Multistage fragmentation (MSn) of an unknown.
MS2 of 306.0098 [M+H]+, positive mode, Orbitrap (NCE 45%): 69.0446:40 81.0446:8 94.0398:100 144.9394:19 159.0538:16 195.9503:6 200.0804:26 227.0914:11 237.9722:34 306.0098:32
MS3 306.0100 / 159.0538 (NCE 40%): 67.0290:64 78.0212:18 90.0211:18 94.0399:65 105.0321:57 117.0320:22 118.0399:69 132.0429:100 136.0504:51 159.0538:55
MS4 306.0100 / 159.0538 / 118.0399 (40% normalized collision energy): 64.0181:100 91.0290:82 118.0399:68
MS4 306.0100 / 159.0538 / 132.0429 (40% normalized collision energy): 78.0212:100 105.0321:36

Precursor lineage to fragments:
C10H9BrN7+, minus C3H4BrN2 gives C7H5N5+, minus CHN2 gives C6H4N3+
C10H9BrN7+, minus C3H4BrN2 gives C7H5N5+, minus CHN gives C6H4N4+
FORMULA	C10H8BrN7
CLASS	Pyrimidines and pyrimidine derivatives
SMILES	Nc1nc(-n2cccn2)nc(-n2cccn2)c1Br
NAME	Taminadenant
